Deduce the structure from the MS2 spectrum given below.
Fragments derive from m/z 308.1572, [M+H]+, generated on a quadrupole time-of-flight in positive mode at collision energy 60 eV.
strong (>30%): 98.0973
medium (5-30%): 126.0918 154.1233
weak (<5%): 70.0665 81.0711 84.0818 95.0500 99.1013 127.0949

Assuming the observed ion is [M+H]+, M is 308.1572 - 1.0073 = 307.1499 Da.
Accurate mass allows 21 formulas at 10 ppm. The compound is C16H19F2N3O (+1.0 ppm, 8 rings plus double bonds).
Sub-formulas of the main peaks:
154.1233 C9H16NO+, loss of C7H4F2N2
126.0918 C7H12NO+, loss of C9H8F2N2
98.0973 C6H12N+, loss of C10H8F2N2O
81.0711 C6H9+, loss of C10H11F2N3O
All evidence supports C16H19F2N3O with the connectivity N#Cc1cc(F)c(NCCCN2CCCCCC2=O)c(F)c1.
